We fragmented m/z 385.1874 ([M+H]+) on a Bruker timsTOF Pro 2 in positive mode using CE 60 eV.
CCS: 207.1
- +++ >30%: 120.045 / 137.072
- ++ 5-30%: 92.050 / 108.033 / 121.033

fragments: 137.072 C7H9N2O+; 120.045 C7H6NO+; 108.033 C5H4N2O+; 92.050 C6H6N+
formula: C20H24N4O4
smiles: CCCc1cc(C(=O)Nc2ccc(C(=O)N3CCC(C(=O)O)CC3)cc2)[nH]n1
